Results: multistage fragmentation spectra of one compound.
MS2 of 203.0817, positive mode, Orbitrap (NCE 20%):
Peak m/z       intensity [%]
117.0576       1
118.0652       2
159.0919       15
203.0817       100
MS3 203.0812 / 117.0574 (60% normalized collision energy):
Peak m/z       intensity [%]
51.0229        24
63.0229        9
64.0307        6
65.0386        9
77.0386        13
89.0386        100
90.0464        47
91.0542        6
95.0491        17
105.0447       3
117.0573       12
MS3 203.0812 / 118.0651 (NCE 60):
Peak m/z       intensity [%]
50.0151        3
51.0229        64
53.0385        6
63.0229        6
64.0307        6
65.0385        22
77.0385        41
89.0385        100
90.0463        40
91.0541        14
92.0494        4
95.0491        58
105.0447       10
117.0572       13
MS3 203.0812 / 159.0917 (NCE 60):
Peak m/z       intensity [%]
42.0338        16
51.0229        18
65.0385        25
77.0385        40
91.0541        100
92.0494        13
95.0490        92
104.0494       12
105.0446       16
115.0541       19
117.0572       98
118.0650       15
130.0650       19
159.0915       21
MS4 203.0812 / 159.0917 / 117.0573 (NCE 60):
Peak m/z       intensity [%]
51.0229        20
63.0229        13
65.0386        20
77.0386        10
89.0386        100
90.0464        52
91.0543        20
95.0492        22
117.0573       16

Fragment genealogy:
C11H11N2O2+, minus CO2 gives C10H11N2+, minus C2H4N gives C8H7N+
1. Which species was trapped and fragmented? [M+H]+
2. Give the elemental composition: C11H10N2O2
3. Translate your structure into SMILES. Cc1c(C(=O)O)cnn1-c1ccccc1
